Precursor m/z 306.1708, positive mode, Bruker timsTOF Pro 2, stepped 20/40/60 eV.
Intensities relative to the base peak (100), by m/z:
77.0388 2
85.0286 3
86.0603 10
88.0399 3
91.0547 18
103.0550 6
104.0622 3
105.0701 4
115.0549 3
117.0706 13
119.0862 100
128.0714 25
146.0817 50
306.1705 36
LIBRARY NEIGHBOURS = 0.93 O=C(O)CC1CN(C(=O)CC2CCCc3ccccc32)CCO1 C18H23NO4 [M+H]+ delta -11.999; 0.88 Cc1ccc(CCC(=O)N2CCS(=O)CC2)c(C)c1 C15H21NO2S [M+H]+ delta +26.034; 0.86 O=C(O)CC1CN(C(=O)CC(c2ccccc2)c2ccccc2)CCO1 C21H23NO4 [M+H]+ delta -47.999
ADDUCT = [M+H]+
FORMULA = C17H23NO4
FRAGMENTS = 146.0817 C6H12NO3+; 128.0714 C6H10NO2+; 119.0862 C9H11+; 117.0706 C9H9+; 91.0547 C7H7+
DIAGNOSTIC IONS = 91.0547 = benzyl/tropylium
GROUPS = carboxylic acid; amide; benzene ring; morpholine
SMILES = Cc1ccccc1C(C)CC(=O)N1CCOC(CC(=O)O)C1
NAME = 2-{4-[3-(2-methylphenyl)butanoyl]morpholin-2-yl}acetic acid
